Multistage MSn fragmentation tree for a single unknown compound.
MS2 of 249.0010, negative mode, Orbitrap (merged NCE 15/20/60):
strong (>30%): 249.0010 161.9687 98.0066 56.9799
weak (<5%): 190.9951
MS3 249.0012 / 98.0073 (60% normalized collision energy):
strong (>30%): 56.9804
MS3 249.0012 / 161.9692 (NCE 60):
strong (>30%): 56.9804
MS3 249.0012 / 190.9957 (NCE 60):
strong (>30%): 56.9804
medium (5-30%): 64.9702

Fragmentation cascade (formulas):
C7H9N2O4S2-, minus C3H5NO4S gives C4H4NS-
C7H9N2O4S2-, minus C3H5NO2 gives C4H4NO2S2-
C7H9N2O4S2-, minus C2H2O2 gives C5H7N2O2S2-
adduct: [M-H]-
formula: C7H10N2O4S2
smiles: C(C(=O)O)N(C)S(=O)(=O)c1cnc(C)s1
